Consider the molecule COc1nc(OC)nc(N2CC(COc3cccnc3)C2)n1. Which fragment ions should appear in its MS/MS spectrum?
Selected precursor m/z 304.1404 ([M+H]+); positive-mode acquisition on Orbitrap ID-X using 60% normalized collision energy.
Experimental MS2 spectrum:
s [> 30 %]: m/z 169.0719,69.0446,96.0442,209.1033,72.0443
m [5–30 %]: m/z 83.0239,133.0521,109.0759,71.0603,140.0453,110.0599,195.0874,95.0602,68.0494,78.0337,148.0756
